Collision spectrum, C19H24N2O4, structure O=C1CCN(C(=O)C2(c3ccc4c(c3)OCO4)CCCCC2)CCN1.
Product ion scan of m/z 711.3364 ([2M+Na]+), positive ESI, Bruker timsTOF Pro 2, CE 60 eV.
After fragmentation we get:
```text
[367.162,999] <C19H24N2NaO4+>
[203.105,37] <C11H16NaO2+>
[139.037,21]
[135.044,83] <C8H7O2+>
```
CCS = 255.9
